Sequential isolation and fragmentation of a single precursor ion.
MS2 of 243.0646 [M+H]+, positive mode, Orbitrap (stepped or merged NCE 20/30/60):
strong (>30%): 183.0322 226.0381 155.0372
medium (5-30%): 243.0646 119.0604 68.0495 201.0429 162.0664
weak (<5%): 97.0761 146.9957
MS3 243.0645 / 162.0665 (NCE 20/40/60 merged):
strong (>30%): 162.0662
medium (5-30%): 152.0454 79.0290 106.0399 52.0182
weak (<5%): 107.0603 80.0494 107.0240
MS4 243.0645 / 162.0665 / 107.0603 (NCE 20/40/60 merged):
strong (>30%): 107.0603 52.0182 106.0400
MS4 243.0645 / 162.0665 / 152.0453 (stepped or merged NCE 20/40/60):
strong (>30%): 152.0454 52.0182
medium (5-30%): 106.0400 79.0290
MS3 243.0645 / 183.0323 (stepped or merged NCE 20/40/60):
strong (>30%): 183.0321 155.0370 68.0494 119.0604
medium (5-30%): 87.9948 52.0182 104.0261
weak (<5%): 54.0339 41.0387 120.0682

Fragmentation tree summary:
C9H12ClN4O2+, minus CH4ClNO gives C8H8N3O+, minus C2HNO gives C6H7N2+
C9H12ClN4O2+, minus CH4N2O gives C8H8ClN2O+
FORMULA: C9H11ClN4O2
SMILES: C(c1nc(O)nc(O)c1Cl)N1CCCC1=N
NAME: Tipiracil
